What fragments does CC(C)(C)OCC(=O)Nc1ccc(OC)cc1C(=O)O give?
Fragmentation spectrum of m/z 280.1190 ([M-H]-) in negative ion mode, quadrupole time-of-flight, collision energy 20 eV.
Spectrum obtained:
peaks <- data.frame(mz = c(107.038, 122.061, 134.025, 165.043, 166.051, 179.059, 180.067, 221.106, 236.130, 280.119),
  intensity = c(3, 6, 6, 8, 14, 6, 26, 30, 31, 100))
CCS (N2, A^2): 169.3
